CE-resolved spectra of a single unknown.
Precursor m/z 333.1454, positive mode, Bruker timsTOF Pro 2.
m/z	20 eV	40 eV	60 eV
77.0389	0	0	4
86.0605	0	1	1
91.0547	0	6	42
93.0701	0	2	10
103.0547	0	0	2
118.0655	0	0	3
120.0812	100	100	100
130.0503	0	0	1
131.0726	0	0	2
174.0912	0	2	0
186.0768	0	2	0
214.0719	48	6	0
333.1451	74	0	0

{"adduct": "[M+H]+", "fragments": "214.0719 C9H12NO5+; 120.0812 C8H10N+; 91.0547 C7H7+", "formula": "C17H20N2O5", "smiles": "c1cc(N2CC(C(=O)N3CCOC(C(=O)O)C3)CC2=O)ccc1C"}
